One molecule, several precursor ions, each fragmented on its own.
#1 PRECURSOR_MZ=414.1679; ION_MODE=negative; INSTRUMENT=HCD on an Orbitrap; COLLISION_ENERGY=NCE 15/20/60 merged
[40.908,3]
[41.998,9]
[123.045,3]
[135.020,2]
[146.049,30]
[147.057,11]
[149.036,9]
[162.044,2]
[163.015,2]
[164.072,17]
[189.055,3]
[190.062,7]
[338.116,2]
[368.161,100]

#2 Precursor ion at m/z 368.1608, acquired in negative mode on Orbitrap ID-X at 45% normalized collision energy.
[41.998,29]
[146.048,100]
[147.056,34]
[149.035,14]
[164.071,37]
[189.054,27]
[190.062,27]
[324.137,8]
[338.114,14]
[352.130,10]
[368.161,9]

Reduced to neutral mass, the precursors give 369.1697 from 414.1679 as [M+HCOO]-; 369.1681 from 368.1608 as [M-H]-.
{"formula": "C20H23N3O4", "fragments": "from the [M-H]- precursor, 190.062 C9H8N3O2-; 189.054 C9H7N3O2-; 147.056 C8H7N2O-; 146.048 C8H6N2O-; 41.998 CNO-", "smiles": "COc1cc(C)c(C(C)NC(=O)c2ccc3[nH]c(=O)n(C)c3c2)cc1OC", "name": "N-[1-(4,5-dimethoxy-2-methylphenyl)ethyl]-3-methyl-2-oxo-2,3-dihydro-1H-1,3-benzodiazole-5-carboxamide"}
